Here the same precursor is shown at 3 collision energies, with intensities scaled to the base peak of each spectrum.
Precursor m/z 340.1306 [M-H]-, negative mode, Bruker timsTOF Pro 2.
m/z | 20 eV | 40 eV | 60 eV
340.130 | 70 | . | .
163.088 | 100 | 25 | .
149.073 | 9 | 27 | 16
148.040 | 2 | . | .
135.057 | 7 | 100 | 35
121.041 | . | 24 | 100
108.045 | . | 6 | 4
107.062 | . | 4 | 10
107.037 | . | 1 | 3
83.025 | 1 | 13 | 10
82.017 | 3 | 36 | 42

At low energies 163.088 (C9H11N2O-) dominates the spectrum; 121.041 (C6H5N2O-) does so at high energies.
formula	C18H19N3O4
smiles	O=C(Cn1cnc(C2CCC2)cc1=O)NCc1ccc2c(c1)OCO2
